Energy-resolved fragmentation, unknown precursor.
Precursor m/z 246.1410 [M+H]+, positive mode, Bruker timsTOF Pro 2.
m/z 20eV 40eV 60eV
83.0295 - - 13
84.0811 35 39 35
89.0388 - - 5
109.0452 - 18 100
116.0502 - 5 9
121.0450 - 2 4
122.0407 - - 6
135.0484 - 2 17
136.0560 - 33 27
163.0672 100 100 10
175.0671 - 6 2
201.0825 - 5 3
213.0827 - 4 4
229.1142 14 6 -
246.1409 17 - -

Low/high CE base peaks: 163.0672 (C9H8FN2+) / 109.0452 (C7H6F+).
fragments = 229.1142 C14H14FN2+; 163.0672 C9H8FN2+; 109.0452 C7H6F+; 84.0811 C5H10N+
formula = C14H16FN3
smiles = Fc1cccc(-c2c[nH]c(C3CCCCN3)n2)c1
